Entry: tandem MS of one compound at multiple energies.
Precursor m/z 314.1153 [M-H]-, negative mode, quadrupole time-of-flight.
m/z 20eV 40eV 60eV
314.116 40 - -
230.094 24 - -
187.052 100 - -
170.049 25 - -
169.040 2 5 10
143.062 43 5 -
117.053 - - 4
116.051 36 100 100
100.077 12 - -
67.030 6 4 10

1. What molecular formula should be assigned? C16H17N3O4
2. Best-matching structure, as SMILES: O=C(O)CC1CN(C(=O)c2ccccc2-n2cccn2)CCO1
